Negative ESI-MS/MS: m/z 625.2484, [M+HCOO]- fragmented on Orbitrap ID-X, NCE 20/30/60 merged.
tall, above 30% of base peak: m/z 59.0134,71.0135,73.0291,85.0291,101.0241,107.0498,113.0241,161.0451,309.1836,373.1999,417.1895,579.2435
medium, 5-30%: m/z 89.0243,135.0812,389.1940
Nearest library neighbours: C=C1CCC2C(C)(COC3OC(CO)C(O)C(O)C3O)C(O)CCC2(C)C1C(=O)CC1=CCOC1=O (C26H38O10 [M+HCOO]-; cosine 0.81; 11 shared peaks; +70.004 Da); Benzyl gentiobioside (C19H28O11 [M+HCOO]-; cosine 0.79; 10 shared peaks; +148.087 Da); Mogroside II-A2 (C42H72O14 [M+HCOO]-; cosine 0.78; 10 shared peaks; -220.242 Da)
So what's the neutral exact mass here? 580.2520
Identify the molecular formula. C29H40O12
Compound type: Steroids and steroid derivatives / Steroidal glycosides
Substructures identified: alcohol, glycoside, epoxide, steroid-type tetracycle
Putative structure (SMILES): C1CC2(O)C3CCC4(C)C(c5ccc(=O)oc5)C(O)CC4(O)C3CCC2(OC2OC(CO)C(O)C(O)C2O)C2OC12
